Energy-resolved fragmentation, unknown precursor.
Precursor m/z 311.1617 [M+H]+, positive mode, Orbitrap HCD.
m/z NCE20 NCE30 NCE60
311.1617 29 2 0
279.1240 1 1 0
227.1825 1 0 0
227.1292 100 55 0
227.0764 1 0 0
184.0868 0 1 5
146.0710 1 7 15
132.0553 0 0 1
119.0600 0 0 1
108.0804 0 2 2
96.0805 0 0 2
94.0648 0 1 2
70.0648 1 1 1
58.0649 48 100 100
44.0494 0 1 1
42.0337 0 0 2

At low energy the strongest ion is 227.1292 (C13H15N4+), but at high energy 58.0649 (C3H8N+) outgrows it.
Q: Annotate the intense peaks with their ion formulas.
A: 227.1292 C13H15N4+, 146.0710 C8H8N3+, 58.0649 C3H8N+
Q: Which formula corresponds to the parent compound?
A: C16H18N6O
Q: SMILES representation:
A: Cc1nnc(CN2CC3CN(c4ccc(C#N)cn4)CC3C2)o1
